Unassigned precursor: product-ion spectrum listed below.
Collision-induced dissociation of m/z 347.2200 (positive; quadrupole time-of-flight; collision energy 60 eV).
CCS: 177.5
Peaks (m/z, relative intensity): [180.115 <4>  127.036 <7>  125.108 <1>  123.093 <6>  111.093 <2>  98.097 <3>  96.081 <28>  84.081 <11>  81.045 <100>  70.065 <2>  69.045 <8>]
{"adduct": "[M+H]+", "precursor_ion": "C17H27N6O2+", "formula": "C17H26N6O2", "smiles": "Cc1noc(CN2CCCCC(NCc3cncn3C(C)C)C2=O)n1"}
